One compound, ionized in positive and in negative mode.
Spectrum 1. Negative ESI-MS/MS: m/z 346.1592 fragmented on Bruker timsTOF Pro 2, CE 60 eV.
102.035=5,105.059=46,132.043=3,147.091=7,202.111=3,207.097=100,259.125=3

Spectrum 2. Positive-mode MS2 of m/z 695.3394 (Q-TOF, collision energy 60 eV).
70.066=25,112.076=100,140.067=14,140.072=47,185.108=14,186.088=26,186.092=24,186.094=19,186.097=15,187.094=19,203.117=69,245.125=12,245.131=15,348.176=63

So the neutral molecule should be 347.1665 from 346.1592 as [M-H]-, 347.1661 from 695.3394 as [2M+H]+.
Formula	C18H25N3O2S
Fragments	from the [M-H]- precursor, 147.091 C9H11N2-; 132.043 C8H6NO-; 105.059 C7H7N-; 102.035 C7H4N-
Smiles	CC(=O)N1CCCC1C(=O)Nc1cccc(CN2CCSCC2)c1
